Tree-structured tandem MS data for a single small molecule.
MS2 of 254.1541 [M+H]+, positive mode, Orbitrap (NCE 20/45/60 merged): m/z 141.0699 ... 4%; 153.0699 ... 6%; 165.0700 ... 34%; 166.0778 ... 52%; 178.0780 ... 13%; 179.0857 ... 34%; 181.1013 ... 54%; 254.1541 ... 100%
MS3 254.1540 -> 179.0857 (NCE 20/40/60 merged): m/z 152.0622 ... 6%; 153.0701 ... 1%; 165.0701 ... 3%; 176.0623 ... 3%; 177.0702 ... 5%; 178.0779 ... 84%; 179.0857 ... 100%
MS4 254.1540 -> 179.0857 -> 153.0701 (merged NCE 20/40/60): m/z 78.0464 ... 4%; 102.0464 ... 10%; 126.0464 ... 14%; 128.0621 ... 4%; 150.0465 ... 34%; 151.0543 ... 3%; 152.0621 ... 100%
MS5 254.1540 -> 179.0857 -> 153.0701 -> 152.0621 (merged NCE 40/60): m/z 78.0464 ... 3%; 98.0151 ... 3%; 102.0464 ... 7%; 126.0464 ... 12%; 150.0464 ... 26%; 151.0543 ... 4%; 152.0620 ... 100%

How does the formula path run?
C17H20NO+ -(C3H9NO)-> C14H11+ -(C2H2)-> C12H9+ -(H)-> C12H8+
formula: C17H19NO
smiles: CN1CCOC(c2ccccc2)c2ccccc2C1
name: Nefopam
